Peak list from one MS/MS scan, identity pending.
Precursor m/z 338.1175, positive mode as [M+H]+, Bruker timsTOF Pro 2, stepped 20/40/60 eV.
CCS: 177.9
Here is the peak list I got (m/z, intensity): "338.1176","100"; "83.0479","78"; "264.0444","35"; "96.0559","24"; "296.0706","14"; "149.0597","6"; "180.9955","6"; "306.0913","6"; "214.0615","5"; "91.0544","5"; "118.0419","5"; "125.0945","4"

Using [M+H]+, the arithmetic 338.1175 - 1.0073 gives 337.1102 Da for M.
Of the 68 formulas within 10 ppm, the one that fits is C15H19N3O4S (+1.8 ppm, RDBE 8).
How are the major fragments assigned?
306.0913 C14H16N3O3S+, loss of methanol (CH4O)
296.0706 C12H14N3O4S+, loss of propene (C3H6)
264.0444 C11H10N3O3S+, loss of C4H10O
180.9955 C8H5O3S+, loss of C7H15N3O
149.0597 C9H9O2+, loss of C6H11N3O2S
96.0559 C4H6N3+, loss of C11H14O4S
91.0544 C7H7+, loss of C8H13N3O4S
The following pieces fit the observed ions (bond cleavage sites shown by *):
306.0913 *C(=O)c1cccc(S(=O)(=O)Nc2ccnn2CCC)c1C
296.0706 *n1nccc1NS(=O)(=O)c1cccc(C(=O)OC)c1C
264.0444 *C(=O)c1cccc(S(=O)(=O)Nc2ccnn2*)c1C
180.9955 *C(=O)c1cccc(S(*)(=O)=O)c1C
Verdict: methyl 2-methyl-3-[(1-propyl-1H-pyrazol-5-yl)sulfamoyl]benzoate, formula C15H19N3O4S, SMILES CCCn1nccc1NS(=O)(=O)c1cccc(C(=O)OC)c1C.
